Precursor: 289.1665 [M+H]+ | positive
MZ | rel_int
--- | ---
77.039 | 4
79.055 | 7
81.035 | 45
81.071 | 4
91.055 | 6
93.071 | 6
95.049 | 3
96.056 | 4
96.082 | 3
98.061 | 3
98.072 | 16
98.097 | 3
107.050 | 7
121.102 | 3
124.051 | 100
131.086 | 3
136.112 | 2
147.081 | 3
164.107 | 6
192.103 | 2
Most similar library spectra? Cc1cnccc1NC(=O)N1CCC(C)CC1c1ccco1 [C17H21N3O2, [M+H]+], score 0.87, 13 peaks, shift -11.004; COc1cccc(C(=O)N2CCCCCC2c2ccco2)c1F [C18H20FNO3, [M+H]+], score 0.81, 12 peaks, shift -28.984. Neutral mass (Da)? 288.1586. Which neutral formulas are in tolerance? C10H23F3N4S (-1.1 ppm), C15H20N4O2 (+2.1 ppm), C15H28OS2 (+3.7 ppm), C10H20F4N4O (+6.6 ppm), C8H17FN10O (+7.4 ppm); 15 CHNOPSFCl formulas within 10 ppm. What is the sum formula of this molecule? C15H20N4O2. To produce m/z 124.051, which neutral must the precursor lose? C10H15NO. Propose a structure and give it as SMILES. Cn1nccc1NC(=O)N1CCCCCC1c1ccco1. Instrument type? Bruker timsTOF Pro 2. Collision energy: 40 eV. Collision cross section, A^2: 166.7.
